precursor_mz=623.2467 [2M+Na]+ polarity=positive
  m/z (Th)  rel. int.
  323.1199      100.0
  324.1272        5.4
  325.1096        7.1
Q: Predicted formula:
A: C17H20N2OS
Q: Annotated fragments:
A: 323.1199 C17H20N2NaOS+
Q: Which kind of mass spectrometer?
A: Bruker timsTOF Pro 2
Q: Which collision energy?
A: 20 eV
Q: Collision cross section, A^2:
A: 245.8
